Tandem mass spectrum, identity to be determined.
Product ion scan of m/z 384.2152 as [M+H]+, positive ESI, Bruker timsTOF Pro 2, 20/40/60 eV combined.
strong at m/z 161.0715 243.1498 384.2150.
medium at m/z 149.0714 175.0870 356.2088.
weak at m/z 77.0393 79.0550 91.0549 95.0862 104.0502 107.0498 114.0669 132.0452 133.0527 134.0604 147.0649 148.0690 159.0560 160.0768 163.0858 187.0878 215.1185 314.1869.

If [M+H]+ is correct, the neutral compound is 384.2152 - 1.0073 = 383.2079 Da.
Tolerance 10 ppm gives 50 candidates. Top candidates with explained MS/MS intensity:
C16H26FN7O3 -0.5 ppm, 100%
C19H25N7O2 +2.5 ppm, 100%
C16H29N7O2S -6.3 ppm, 100%
Equal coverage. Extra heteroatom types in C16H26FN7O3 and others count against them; C19H25N7O2 stands (+2.5 ppm, RDBE 11).
So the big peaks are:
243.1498 C15H19N2O+, loss of C4H7N5O
175.0870 C10H11N2O+, loss of C9H15N5O
161.0715 C9H9N2O+, loss of C10H17N5O
149.0714 C8H9N2O+, loss of C11H17N5O
134.0604 C8H8NO+, loss of C11H18N6O
107.0498 C7H7O+, loss of C12H19N7O
91.0549 C7H7+, loss of C12H19N7O2
Taken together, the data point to Cc1ccc2oc(N3CCC(C(C)NC(=O)CCn4cnnn4)CC3)nc2c1 (C19H25N7O2).
